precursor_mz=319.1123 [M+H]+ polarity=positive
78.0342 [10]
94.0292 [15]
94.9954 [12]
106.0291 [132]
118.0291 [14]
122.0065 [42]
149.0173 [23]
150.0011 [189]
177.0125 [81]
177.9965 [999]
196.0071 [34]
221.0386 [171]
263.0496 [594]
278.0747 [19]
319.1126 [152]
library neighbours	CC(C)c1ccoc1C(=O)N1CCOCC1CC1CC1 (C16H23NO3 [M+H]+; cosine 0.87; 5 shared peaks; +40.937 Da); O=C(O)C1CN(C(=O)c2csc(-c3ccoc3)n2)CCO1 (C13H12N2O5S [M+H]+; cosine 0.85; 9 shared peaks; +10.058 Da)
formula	C16H18N2O3S
fragments	263.0496 C12H11N2O3S+; 221.0386 C10H9N2O2S+; 177.9965 C8H4NO2S+; 177.0125 C8H5N2OS+; 150.0011 C7H4NOS+; 122.0065 C6H4NS+; 106.0291 C6H4NO+
rdbe	9
groups	amide, morpholine, furan, thiazole
smiles	c1(-c2nc(C(=O)N3CCOCC3CC3CC3)cs2)ccoc1
instrument	Bruker timsTOF Pro 2
collision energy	20/40/60 eV combined
ccs	173.0
